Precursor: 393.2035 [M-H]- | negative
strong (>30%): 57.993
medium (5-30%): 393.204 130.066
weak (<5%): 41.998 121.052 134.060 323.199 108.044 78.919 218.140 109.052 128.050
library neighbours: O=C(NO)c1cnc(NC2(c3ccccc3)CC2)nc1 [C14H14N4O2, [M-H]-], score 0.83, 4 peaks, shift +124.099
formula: C21H26N6O2
smiles: Cn1cc(CNCC2CCN(c3ncc(C(=O)NO)cn3)CC2)c2ccccc21
name: Quisinostat
instrument: Orbitrap ID-X
collision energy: 45% (normalized)
